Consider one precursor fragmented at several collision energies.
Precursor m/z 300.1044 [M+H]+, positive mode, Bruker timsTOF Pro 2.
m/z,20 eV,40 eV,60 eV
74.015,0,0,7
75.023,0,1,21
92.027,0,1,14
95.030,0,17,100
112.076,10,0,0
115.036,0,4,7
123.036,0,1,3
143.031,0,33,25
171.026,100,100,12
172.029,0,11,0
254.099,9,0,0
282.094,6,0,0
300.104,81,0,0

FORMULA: C14H15F2NO4
SMILES: O=C(O)C1CCN(C(=O)c2cccc(OC(F)F)c2)CC1
